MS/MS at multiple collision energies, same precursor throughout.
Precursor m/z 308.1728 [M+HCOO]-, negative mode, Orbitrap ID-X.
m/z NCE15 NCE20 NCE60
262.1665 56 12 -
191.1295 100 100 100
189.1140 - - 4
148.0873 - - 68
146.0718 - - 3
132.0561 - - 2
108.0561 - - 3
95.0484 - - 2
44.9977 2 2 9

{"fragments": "262.1665 C13H20N5O-; 191.1295 C10H15N4-; 148.0873 C8H10N3-", "formula": "C13H21N5O", "smiles": "CCNC(=O)N1CC(c2n[nH]c(C)n2)C(C2CC2)C1"}
